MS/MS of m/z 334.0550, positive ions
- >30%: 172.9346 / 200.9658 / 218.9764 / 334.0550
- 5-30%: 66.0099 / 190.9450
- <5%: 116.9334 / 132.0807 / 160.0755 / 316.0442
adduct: [M+H]+
formula: C15H16BrN3O
precursor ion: C15H17BrN3O+
fragments: 200.9658 C6H6BrN2O+, 172.9346 C4H2BrN2O+
smiles: CCn1cc(Br)c(C(=O)Nc2ccc3c(c2)CCC3)n1
instrument: Orbitrap ID-X
collision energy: merged NCE 20/30/60
